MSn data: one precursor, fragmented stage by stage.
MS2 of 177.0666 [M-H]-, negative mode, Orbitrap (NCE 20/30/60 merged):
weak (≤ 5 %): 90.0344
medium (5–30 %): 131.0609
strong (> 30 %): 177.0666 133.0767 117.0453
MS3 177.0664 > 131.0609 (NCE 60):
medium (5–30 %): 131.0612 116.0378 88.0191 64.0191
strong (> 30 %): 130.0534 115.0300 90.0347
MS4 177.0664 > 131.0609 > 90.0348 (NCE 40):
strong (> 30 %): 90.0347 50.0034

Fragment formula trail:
C9H9N2O2- -(CH2O2)-> C8H7N2- -(C2H3N)-> C6H4N-
formula: C9H10N2O2
smiles: C1Cc2ncncc2CC1C(=O)O
